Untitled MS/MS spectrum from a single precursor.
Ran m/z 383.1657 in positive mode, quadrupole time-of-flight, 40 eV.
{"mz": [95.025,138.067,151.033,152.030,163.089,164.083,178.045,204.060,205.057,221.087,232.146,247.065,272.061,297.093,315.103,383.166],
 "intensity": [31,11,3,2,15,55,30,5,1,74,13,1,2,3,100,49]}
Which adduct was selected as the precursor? [M+H]+
What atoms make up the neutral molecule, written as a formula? C19H22N6OS
Which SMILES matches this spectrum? O=C(c1ccnn1C1CCCC1)N1CCN(c2ncnc3ccsc23)CC1
